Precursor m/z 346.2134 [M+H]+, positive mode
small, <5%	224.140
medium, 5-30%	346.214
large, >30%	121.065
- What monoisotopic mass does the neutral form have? 345.2052
- Molecular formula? C19H27N3O3
- Present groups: alcohol; methoxy; tertiary amine; benzene ring; piperidine; pyrazole
- Putative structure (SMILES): COc1ccc(COCC(O)CN2CCC(c3cn[nH]c3)CC2)cc1
- MS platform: Bruker timsTOF Pro 2
- Collision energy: 20 eV
- Collision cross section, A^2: 178.3
